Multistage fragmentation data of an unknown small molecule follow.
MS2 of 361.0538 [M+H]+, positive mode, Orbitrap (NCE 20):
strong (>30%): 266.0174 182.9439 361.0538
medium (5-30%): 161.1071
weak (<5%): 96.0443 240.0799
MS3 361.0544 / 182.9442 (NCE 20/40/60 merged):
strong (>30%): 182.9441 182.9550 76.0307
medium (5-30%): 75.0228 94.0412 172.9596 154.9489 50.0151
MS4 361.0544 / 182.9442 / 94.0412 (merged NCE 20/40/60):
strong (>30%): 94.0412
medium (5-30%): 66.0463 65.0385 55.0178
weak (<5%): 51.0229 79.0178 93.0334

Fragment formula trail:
C17H18BrN2O2+, minus C10H14N2O gives C7H4BrO+
1. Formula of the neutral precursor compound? C17H17BrN2O2
2. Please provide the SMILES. O=C(c1ccccc1Br)N1CCC(COc2ccccn2)C1
